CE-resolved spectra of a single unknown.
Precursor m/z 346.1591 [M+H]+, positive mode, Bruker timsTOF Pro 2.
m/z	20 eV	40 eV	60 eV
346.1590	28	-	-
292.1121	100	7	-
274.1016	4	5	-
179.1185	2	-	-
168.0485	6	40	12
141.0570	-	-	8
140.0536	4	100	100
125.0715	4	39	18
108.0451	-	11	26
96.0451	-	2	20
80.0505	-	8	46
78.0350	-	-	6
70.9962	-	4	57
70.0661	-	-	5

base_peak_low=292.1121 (C14H18N3O2S+); base_peak_high=140.0536 (C7H10NS+)
fragments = 292.1121 C14H18N3O2S+; 168.0485 C8H10NOS+; 140.0536 C7H10NS+; 125.0715 C6H9N2O+; 108.0451 C6H6NO+; 96.0451 C5H6NO+; 80.0505 C5H6N+
formula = C18H23N3O2S
smiles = CC(C)c1nc(CC(=O)NCc2ccnc(OCC3CC3)c2)cs1
